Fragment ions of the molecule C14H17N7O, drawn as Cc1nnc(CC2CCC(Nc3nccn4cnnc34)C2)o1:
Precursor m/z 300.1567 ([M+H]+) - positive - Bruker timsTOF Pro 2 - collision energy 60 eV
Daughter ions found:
136.062:95 109.051:76 99.056:18 95.061:2 95.036:6 94.040:3 82.040:100 81.070:11 79.055:10 77.039:3 68.025:3 67.055:14 65.039:2
CCS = 166.4
